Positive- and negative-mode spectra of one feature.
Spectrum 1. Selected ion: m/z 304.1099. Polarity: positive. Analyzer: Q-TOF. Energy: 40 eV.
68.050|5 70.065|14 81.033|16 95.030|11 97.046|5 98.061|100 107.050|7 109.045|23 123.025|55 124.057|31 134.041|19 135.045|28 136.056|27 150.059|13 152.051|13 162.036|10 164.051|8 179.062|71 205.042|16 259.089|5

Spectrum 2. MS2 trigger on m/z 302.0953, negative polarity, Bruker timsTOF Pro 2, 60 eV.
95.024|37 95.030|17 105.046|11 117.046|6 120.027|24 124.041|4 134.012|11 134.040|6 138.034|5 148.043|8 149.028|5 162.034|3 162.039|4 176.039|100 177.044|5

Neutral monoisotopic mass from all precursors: 303.1026 from 304.1099 as [M+H]+, 303.1026 from 302.0953 as [M-H]-.
Elemental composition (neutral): C15H14FN3O3
Formula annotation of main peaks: from the [M-H]- precursor, 176.039 C9H5FN2O-, 134.012 C6H2N2O2-, 105.046 C6H5N2-, 95.030 C6H4F-, 95.024 C4H3N2O-
Inferred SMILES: NC(=O)C1CCC1C(=O)Nc1cc(-c2cccc(F)c2)on1
